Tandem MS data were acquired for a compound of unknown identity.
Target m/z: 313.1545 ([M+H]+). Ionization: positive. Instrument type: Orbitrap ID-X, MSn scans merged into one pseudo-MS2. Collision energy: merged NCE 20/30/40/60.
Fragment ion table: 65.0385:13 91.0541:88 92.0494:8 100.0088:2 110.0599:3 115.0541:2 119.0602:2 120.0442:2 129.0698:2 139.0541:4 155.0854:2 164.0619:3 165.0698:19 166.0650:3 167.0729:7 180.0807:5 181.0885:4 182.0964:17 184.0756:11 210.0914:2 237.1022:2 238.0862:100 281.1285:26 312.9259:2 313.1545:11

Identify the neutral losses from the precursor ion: CH4O (methanol) to 281.1285
Based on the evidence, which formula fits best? C18H20N2O3
Structure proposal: COCCNC(=O)c1cccc(NC(=O)Cc2ccccc2)c1
